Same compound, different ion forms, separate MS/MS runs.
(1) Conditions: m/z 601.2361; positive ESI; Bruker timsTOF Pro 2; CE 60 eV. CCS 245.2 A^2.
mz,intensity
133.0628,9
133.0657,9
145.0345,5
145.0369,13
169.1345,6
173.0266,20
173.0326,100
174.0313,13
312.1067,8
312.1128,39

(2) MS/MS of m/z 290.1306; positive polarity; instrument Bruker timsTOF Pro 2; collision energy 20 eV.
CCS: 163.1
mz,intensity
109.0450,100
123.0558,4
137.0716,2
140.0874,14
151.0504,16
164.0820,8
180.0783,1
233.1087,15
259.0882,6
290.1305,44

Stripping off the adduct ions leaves 289.1234 from 601.2361 as [2M+Na]+; 289.1233 from 290.1306 as [M+H]+.
FORMULA: C15H16FN3O2
FRAGMENTS: from the [2M+Na]+ precursor, 173.0326 C7H6N2NaO2+
SMILES: Cc1nc(C(=O)N(C)Cc2ccccc2F)c(=O)[nH]c1C
